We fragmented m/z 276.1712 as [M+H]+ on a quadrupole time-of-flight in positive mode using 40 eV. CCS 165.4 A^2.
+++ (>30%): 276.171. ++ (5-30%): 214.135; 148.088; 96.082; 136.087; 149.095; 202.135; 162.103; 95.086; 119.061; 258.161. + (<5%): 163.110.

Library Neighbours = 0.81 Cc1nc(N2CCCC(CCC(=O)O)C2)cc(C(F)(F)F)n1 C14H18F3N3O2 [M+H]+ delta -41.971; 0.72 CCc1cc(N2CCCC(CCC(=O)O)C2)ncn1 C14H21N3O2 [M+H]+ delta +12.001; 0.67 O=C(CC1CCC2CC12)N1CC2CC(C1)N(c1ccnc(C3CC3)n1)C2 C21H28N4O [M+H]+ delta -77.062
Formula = C15H21N3O2
Fragments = 214.135 C13H16N3+, 202.135 C12H16N3+, 148.088 C8H10N3+, 136.087 C7H10N3+, 96.082 C6H10N+
Smiles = O=C(O)CCC1CCCN(c2ccnc(C3CC3)n2)C1
Name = 3-[1-(2-cyclopropylpyrimidin-4-yl)piperidin-3-yl]propanoic acid
